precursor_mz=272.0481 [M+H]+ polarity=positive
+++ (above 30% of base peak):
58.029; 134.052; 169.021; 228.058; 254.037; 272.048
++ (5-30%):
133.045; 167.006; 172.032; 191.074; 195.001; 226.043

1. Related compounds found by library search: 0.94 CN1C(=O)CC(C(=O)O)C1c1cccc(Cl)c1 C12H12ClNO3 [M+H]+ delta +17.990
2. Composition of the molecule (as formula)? C12H11ClFNO3
3. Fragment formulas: 254.037 C12H10ClFNO2+, 134.052 C9H7F+, 58.029 C2H4NO+
4. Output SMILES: CN1C(=O)CC(C(=O)O)C1c1ccc(Cl)c(F)c1
5. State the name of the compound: 2-(4-chloro-3-fluorophenyl)-1-methyl-5-oxopyrrolidine-3-carboxylic acid
6. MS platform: Orbitrap ID-X
7. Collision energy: NCE 20/30/60 merged
